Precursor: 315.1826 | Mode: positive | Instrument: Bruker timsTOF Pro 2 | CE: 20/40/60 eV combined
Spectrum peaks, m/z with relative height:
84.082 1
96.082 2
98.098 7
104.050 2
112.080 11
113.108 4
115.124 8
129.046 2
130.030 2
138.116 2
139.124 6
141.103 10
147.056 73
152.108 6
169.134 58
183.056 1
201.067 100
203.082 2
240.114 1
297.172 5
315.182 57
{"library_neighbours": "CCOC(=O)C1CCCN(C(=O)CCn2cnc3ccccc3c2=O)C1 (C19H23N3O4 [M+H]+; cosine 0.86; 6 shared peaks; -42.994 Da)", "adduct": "[M+H]+", "formula": "C17H22N4O2", "fragments": "201.067 C11H9N2O2+, 169.134 C9H17N2O+, 147.056 C8H7N2O+", "smiles": "CC1CN(C(=O)CCn2cnc3ccccc3c2=O)CC(C)N1"}
